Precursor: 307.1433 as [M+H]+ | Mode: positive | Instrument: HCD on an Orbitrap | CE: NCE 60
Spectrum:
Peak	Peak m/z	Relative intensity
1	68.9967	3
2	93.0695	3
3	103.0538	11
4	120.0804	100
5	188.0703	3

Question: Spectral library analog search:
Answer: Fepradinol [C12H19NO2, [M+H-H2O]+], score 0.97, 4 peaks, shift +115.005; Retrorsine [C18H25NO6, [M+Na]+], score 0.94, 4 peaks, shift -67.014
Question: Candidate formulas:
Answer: C14H19ClN6 (+0.2 ppm), C11H19F5N2O2 (-2.1 ppm), C19H18N2O2 (-2.6 ppm); 16 CHNOPSFCl formulas within 5 ppm
Question: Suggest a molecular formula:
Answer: C19H18N2O2
Question: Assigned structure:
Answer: c1ccc(C2COC(CC3=NC(c4ccccc4)CO3)=N2)cc1
